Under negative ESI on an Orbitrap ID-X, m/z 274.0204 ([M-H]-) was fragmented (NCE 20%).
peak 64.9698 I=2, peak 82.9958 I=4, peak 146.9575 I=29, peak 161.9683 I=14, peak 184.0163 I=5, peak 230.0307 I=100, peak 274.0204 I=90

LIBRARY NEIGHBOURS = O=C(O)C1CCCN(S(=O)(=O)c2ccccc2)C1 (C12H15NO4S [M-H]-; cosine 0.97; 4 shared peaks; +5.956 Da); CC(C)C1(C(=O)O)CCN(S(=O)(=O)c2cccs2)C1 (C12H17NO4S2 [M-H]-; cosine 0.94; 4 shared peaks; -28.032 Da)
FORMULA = C10H13NO4S2
PRECURSOR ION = C10H12NO4S2-
FRAGMENTS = 230.0307 C9H12NO2S2-, 161.9683 C4H4NO2S2-, 146.9575 C4H3O2S2-
SMILES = C1CN(S(=O)(=O)c2cccs2)CCC1C(=O)O
